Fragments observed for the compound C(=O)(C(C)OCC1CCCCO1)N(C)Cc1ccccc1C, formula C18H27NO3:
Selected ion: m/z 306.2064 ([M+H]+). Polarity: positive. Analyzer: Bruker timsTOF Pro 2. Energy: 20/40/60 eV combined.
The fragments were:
Mass	77.0387	79.0544	81.0703	99.0807	103.0545	105.0702	119.0858	306.2070
Abundance	0.087	0.083	0.031	0.020	0.056	1.000	0.027	0.064
CCS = 174.9
